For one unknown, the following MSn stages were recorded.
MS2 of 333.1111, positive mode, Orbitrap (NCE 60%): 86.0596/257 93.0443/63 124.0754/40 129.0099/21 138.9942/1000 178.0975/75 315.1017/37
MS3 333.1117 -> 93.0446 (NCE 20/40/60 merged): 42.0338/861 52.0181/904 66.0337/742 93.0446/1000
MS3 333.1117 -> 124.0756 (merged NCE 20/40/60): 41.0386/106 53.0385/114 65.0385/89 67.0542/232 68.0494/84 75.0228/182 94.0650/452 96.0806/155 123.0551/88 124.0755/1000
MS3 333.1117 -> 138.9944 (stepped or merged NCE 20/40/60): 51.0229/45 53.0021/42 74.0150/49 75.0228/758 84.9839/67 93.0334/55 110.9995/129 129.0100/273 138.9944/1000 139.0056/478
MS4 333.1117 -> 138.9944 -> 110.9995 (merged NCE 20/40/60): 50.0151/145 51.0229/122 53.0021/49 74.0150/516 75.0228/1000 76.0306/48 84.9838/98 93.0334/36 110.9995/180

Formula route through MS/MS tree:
C16H18ClN4O2+ -(C11H13ClN2O2)-> C5H5N2+
C16H18ClN4O2+ -(C9H14N4O)-> C7H4ClO+ -(CO)-> C6H4Cl+
{"adduct": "[M+H]+", "formula": "C16H17ClN4O2", "smiles": "O=C(NCc1nccc(N2CCOCC2)n1)c1ccccc1Cl"}
